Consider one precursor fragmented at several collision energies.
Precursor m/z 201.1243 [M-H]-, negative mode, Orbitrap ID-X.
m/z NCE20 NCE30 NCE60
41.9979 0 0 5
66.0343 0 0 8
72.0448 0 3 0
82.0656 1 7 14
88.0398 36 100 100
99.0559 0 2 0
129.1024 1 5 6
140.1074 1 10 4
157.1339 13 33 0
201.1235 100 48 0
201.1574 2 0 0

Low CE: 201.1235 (C9H17N2O3-) most intense. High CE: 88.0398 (C3H6NO2-) most intense.
Question: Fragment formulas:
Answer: 157.1339 C8H17N2O-, 88.0398 C3H6NO2-, 82.0656 C5H8N-
Question: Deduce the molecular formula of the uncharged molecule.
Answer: C9H18N2O3
Question: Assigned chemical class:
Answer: Organic acids and derivatives / Carboxylic acids and derivatives
Question: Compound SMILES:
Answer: CC(C)CC(N)C(=O)NC(C)C(=O)O
Question: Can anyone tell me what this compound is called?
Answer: L-Leucyl-L-alanine
